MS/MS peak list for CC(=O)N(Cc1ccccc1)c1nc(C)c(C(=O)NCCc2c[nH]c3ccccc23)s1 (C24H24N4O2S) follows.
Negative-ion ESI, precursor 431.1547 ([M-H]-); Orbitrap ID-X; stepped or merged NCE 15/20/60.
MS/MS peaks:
30-100%: [70.996	112.010 [C4H4N2S-]	389.142 [C22H21N4OS-]]
5-30%: [41.998 [CNO-]	69.988	159.092 [C10H11N2-]	169.031 [C6H7N3OS-]	185.070	203.063 [C11H11N2S-]]
0-5%: [127.009	155.016	245.073]
